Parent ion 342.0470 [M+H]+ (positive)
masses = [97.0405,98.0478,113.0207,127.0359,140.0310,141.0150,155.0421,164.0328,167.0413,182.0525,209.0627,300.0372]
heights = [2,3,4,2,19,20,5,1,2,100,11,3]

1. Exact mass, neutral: 341.0394
2. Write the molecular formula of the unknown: C12H9F2N5O3S
3. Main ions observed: 300.0372 C10H8F2N5O2S+; 182.0525 C8H6F2N3+; 113.0207 C6H3F2+
4. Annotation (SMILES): Cc1nc(CS(=O)(=O)c2nc(-c3cc(F)cc(F)c3)n[nH]2)no1
5. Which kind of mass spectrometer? Bruker timsTOF Pro 2
6. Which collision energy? 40 eV
7. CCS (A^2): 172.8
